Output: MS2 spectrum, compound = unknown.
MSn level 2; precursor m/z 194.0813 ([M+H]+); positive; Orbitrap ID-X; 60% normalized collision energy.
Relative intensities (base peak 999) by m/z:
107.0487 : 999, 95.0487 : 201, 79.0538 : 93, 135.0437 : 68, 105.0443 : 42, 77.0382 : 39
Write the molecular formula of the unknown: C10H11NO3. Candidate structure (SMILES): CC(=O)NCc1ccc(C(=O)O)cc1. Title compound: 4-(acetamidomethyl)benzoic acid.
